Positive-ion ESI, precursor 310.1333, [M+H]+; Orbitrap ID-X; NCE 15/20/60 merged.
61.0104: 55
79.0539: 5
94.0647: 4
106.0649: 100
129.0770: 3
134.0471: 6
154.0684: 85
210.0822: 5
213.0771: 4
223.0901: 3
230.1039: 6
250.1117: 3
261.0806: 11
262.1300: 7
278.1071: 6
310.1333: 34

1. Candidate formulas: C13H25ClNO3P (-0.1 ppm), C13H19N5O2S (+0.3 ppm), C11H21FN3O4P (+2.1 ppm), C10H20FN5O3S (-3.4 ppm); 15 CHNOPSFCl formulas within 5 ppm
2. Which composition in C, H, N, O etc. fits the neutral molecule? C13H19N5O2S
3. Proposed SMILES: COCc1nc(NC(=O)C(CCSC)n2cccc2)n[nH]1
